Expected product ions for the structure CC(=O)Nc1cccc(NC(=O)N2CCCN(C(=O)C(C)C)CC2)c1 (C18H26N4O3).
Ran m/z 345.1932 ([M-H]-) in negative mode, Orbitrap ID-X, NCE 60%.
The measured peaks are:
41.9980 / 14% <CNO-> | 70.0657 / 51% <C4H8N-> | 86.0606 / 77% <C4H8NO-> | 133.0401 / 100% <C7H5N2O-> | 175.0507 / 40% <C9H7N2O2->
